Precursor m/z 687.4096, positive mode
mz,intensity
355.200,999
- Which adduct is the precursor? [2M+Na]+
- What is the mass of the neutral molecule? 332.2100
- Identify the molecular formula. C19H28N2O3
- Give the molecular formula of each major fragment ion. 355.200 C19H28N2NaO3+
- Instrument: Bruker timsTOF Pro 2
- Collision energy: 40 eV
- CCS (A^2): 263.6
